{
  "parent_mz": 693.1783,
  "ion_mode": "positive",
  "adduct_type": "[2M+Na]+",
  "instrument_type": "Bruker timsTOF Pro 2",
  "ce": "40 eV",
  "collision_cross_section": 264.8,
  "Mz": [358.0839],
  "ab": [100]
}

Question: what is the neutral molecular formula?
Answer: C15H17N3O4S
